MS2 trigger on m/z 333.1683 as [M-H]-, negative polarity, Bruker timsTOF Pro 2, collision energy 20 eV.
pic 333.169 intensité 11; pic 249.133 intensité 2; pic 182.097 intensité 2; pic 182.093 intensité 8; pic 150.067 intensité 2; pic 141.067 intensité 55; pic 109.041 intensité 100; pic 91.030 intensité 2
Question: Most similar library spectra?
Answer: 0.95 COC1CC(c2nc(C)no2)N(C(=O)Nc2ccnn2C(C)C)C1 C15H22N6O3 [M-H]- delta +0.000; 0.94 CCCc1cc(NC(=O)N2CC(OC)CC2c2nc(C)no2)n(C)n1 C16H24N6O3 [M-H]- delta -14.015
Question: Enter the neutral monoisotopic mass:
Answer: 334.1753
Question: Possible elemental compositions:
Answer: C17H25F3O3 (0.0 ppm), C15H22N6O3 (+0.7 ppm), C11H26F3N4O2P (+3.1 ppm); 32 CHNOPSFCl formulas within 10 ppm
Question: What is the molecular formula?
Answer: C15H22N6O3
Question: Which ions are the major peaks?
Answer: 182.093 C8H12N3O2-; 141.067 C6H9N2O2-; 109.041 C5H5N2O-
Question: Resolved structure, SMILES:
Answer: CCc1cc(NC(=O)N2CC(OC)CC2c2nc(C)no2)n(C)n1
